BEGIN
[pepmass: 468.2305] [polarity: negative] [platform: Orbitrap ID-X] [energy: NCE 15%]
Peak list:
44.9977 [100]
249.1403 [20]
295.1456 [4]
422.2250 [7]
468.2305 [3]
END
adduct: [M+HCOO]-
formula: C25H30FN3O2
fragments: 422.2250 C25H29FN3O2-; 295.1456 C18H19N2O2-
groups: amide; urea; benzene ring; piperidine; aryl fluoride
smiles: N(C(=O)N1CCC(C(=O)NCc2ccc(C)c(F)c2)CC1)C1CC(c2ccccc2)C1
